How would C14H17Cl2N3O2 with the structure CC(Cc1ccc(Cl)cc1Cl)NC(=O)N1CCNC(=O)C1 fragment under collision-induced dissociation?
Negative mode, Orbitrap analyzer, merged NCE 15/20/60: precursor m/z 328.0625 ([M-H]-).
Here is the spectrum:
m, 5-30% | 41.998 / 99.056 / 328.062
s, >30% | 158.977 / 168.077
